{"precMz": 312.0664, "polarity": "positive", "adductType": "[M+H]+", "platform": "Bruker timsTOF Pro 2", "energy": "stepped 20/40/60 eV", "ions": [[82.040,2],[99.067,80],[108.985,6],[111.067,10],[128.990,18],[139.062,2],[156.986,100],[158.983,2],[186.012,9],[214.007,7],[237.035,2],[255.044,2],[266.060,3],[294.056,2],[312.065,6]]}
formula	C12H11ClFN5O2
smiles	Cc1nc(NC(=O)CNC(=O)c2c(F)cccc2Cl)n[nH]1
